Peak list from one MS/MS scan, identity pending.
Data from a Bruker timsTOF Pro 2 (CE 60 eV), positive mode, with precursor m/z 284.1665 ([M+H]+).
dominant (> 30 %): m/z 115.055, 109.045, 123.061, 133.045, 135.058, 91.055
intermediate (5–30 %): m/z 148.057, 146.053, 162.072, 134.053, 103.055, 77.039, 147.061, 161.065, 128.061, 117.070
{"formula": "C15H22FNO3", "smiles": "COC(CN1CCOC(c2ccc(F)c(C)c2)C1)OC"}
